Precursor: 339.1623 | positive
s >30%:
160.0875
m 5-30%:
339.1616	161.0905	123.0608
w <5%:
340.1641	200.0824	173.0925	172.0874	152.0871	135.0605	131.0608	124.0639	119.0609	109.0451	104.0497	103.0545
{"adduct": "[M+H]+", "candidate_formulas": "C21H23ClN2 (+0.1 ppm), C19H19FN4O (+2.2 ppm), C19H27FS2 (+3.6 ppm); 48 CHNOPSFCl formulas within 10 ppm", "formula": "C19H19FN4O", "fragments": "172.0874 C10H10N3+; 160.0875 C9H10N3+; 123.0608 C8H8F+", "diagnostic_ions": "109.0451 = fluorobenzyl", "smiles": "Cc1nc(-c2ccccc2)n(CC(=O)NCCc2ccc(F)cc2)n1", "instrument": "Bruker timsTOF Pro 2", "collision_energy": "40 eV", "ccs": "180.2"}
